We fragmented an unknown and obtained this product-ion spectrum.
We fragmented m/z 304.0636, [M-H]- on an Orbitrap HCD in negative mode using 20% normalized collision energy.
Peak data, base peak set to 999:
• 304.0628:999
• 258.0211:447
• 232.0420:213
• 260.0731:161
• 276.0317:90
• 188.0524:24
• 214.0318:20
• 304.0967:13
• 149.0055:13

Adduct [M-H]- -> M = 304.0636 + 1.0073 = 305.0709 Da
Mass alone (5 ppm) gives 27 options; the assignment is C15H15NO4S, error -4.3 ppm, RDBE 9.
What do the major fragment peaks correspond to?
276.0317 C13H10NO4S-, loss of ethylene (C2H4)
260.0731 C14H14NO2S-, loss of carbon dioxide (CO2)
258.0211 C13H8NO3S-, loss of ethanol (C2H6O)
Matched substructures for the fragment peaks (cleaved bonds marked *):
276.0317 *OC(=O)c1c(C)[nH]c(=O)c(Sc2ccccc2)c1O
258.0211 *C(=O)c1c(C)[nH]c(=O)c(Sc2ccccc2)c1O
These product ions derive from CCOC(=O)c1c(C)[nH]c(=O)c(Sc2ccccc2)c1O, molecular formula C15H15NO4S.
